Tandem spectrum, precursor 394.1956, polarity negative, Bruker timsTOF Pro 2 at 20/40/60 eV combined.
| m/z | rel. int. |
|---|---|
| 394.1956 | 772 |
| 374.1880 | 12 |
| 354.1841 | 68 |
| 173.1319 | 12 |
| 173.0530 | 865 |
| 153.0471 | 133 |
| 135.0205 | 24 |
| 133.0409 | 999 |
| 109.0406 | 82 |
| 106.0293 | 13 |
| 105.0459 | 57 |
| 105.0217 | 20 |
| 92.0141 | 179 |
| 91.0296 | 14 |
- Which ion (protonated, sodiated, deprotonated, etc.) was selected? [M-H]-
- Loss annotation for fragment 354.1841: F2H2
- Formula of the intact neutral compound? C20H27F2N3O3
- Translate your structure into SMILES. O=C(Nc1cccc(OCC(F)F)n1)C1CCC(NC(=O)C2CCCC2)CC1
